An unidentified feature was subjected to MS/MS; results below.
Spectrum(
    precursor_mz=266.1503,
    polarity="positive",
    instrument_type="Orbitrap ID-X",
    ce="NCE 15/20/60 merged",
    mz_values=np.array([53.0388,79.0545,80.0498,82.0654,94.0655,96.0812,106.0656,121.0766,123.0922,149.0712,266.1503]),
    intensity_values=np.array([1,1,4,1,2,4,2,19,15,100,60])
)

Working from [M+H]+: M = 266.1503 - 1.0073 = 265.1430 Da.
Against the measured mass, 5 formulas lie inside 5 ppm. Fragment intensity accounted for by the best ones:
C13H19N3O3 +1.4 ppm, 100%
C11H21F2N3S +2.3 ppm, 19%
C10H20FN3O4 -2.9 ppm, 5%
C8H20ClN7O +4.7 ppm, 5%
C11H24NO4P -4.8 ppm, 5%
C11H21F2N3S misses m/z 149.0712; C13H19N3O3 gets it as C8H9N2O+.
Of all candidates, C13H19N3O3 explains the product ions best (+1.4 ppm, RDBE 6).
Interpreting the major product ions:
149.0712 C8H9N2O+, loss of C5H11NO2
123.0922 C7H11N2+, loss of C6H9NO3
121.0766 C7H9N2+, loss of C6H11NO3
80.0498 C5H6N+, loss of C8H14N2O3
Fragment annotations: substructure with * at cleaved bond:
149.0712 *C(=O)Nc1ccc(C)nc1C
123.0922 *Nc1ccc(C)nc1C
121.0766 *Nc1ccc(C)nc1C
It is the C13H19N3O3 compound drawn as Cc1ccc(NC(=O)NC2(CO)CCOC2)c(C)n1.
